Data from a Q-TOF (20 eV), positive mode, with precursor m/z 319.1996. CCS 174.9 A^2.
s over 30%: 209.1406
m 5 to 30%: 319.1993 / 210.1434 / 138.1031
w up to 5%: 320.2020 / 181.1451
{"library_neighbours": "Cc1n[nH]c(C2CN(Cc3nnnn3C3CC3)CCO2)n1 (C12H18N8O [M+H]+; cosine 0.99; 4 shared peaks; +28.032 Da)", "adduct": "[M+H]+", "formula": "C14H22N8O", "fragments": "209.1406 C10H17N4O+, 138.1031 C7H12N3+", "smiles": "c1(CCC)n[nH]c(C2CN(Cc3nnnn3C3CC3)CCO2)n1"}
